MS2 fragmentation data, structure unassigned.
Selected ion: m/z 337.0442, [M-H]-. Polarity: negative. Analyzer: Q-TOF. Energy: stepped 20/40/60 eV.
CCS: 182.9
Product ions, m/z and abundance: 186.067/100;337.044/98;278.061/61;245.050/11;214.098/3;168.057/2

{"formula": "C13H14N4O3S2", "smiles": "Cc1cc(N2CCCS2(=O)=O)ccc1C(=O)Nc1nncs1"}
